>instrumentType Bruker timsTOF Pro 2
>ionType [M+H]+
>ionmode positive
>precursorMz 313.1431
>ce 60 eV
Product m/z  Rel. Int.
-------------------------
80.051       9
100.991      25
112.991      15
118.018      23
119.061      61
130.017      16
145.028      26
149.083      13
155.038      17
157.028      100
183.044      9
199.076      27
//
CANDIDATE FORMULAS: C14H21ClN4O2 (+1.7 ppm), C11H22ClFN4O3 (-2.0 ppm), C12H17FN6O3 (+3.9 ppm), C15H24N2OS2 (+9.0 ppm), C11H25ClN4O2S (-9.1 ppm); 40 CHNOPSFCl formulas within 10 ppm
FORMULA: C14H21ClN4O2
FRAGMENTS: 149.083 C7H9N4+; 130.017 C4H5ClN3+; 112.991 C4H2ClN2+
SMILES: CC1(C)CN(c2ncnc(N)c2Cl)CC2(CCCOC2)O1
